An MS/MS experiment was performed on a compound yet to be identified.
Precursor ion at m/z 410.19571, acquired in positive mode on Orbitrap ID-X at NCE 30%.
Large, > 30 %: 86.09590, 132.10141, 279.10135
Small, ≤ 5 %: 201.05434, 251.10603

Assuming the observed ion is [M+H]+, M is 410.19571 - 1.0073 = 409.1884 Da.
Exam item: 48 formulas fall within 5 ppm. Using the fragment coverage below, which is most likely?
C14H25F2N7O5 -0.2 ppm, 99%
C16H31N3O7S +0.4 ppm, 99%
C24H27NO5 -1.2 ppm, 100%
Best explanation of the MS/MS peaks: C24H27NO5 (-1.2 ppm, RDBE 12).
Taking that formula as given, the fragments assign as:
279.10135 C18H15O3+, loss of C6H13NO2
251.10603 C17H15O2+, loss of C7H13NO3
132.10141 C6H14NO2+, loss of C18H14O3
86.09590 C5H12N+, loss of C19H16O5; leucine/isoleucine immonium
Interpreted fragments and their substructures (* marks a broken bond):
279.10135 *Cc1c(O)ccc2c(C)c(Cc3ccccc3)c(=O)oc12
251.10603 *c1ccc2c(C)c(Cc3ccccc3)c(=O)oc2c1*
132.10141 *NC(CC(C)C)C(=O)O
86.09590 *NC(*)CC(C)C
Our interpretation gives EiM07-17296 (C24H27NO5): Cc1c(Cc2ccccc2)c(=O)oc2c(CNC(CC(C)C)C(=O)O)c(O)ccc12
